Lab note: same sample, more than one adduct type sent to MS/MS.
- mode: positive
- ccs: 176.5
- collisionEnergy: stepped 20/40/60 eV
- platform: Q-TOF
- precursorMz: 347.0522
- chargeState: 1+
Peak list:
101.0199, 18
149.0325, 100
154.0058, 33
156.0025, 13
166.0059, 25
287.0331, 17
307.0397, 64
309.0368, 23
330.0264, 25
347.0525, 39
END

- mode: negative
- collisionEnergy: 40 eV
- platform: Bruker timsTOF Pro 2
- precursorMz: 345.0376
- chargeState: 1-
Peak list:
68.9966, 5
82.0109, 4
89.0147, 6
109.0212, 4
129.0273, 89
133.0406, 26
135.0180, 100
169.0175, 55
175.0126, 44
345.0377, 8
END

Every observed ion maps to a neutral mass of 346.0449 from 347.0522 as [M+H]+, 346.0449 from 345.0376 as [M-H]-.
Q: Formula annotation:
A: C13H10ClF3N4O2
Q: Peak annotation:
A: from the [M-H]- precursor, 175.0126 C6H2F3N2O-, 169.0175 C7H6ClN2O-, 135.0180 C4H2F3N2-, 133.0406 C7H5N2O-, 129.0273 C5H3F2N2-
Q: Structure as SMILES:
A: NC(=O)c1ccc(NC(=O)Cn2ccc(C(F)(F)F)n2)cc1Cl
Q: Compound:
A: 2-chloro-4-{2-[3-(trifluoromethyl)-1H-pyrazol-1-yl]acetamido}benzamide
